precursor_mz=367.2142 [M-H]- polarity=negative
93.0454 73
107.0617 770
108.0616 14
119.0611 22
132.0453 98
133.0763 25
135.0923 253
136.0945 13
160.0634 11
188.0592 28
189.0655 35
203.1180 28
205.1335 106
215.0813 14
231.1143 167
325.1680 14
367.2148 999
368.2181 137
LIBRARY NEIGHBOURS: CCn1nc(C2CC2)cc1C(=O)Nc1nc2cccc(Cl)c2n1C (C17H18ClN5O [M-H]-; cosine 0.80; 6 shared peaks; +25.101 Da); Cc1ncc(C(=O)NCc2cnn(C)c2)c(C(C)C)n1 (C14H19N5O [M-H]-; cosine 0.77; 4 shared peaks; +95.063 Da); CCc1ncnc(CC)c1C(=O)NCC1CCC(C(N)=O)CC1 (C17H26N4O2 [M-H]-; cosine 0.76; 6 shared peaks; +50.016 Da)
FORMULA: C21H28N4O2
FRAGMENTS: 231.1143 C13H15N2O2-, 205.1335 C12H17N2O-, 135.0923 C8H11N2-, 132.0453 C8H6NO-, 93.0454 C5H5N2-
GROUPS: amide; benzene ring; pyrimidine
SMILES: Cc1ncc(C(=O)Nc2ccc(C)c(C(=O)N(C)C(C)C)c2)c(C(C)C)n1
NAME: 2-methyl-N-{4-methyl-3-[methyl(propan-2-yl)carbamoyl]phenyl}-4-(propan-2-yl)pyrimidine-5-carboxamide
INSTRUMENT: Bruker timsTOF Pro 2
COLLISION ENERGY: 40 eV
CCS: 200.4
